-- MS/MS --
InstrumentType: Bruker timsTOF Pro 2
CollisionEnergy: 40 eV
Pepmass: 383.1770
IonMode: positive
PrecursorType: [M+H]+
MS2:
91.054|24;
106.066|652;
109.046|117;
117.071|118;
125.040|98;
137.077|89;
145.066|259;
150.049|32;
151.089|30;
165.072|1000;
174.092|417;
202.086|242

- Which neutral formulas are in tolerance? C22H23FN2O3 (+1.2 ppm), C10H26F3N6O4P (-2.1 ppm), C16H30O8S (+9.4 ppm); 90 CHNOPSFCl formulas within 10 ppm
- State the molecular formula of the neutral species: C22H23FN2O3
- For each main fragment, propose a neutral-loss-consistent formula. 202.086 C12H12NO2+; 165.072 C10H10FO+; 150.049 C9H7FO+; 137.077 C9H10F+; 125.040 C7H6FO+; 109.046 C7H6F+
- Diagnostic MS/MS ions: 109.046 = fluorobenzyl, 91.054 = benzyl/tropylium
- Calc. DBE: 12
- Groups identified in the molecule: amide; benzene ring; aryl fluoride
- Give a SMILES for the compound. O=C(Cc1ccc(NC(=O)C2CC2)cc1)NC1CCCOc2c(F)cccc21
- What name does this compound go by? N-(4-{[(9-fluoro-2,3,4,5-tetrahydro-1-benzoxepin-5-yl)carbamoyl]methyl}phenyl)cyclopropanecarboxamide
